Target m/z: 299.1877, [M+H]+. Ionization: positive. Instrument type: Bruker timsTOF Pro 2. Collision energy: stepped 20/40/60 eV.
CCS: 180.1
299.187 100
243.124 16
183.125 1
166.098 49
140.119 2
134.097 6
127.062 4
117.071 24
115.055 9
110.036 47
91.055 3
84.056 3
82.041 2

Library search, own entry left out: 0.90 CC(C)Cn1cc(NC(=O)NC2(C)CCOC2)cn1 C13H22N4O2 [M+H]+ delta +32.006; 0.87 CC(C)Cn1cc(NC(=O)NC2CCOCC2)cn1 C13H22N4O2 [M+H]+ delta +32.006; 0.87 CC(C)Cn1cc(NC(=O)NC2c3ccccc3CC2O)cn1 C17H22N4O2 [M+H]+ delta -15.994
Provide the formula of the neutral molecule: C17H22N4O
Molecular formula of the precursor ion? C17H23N4O+
Fragment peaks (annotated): 166.098 C8H12N3O+; 117.071 C9H9+; 110.036 C4H4N3O+
Predicted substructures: urea, benzene ring, pyrazole
Suggested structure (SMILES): CC(C)Cn1cc(NC(=O)NC2Cc3ccccc3C2)cn1
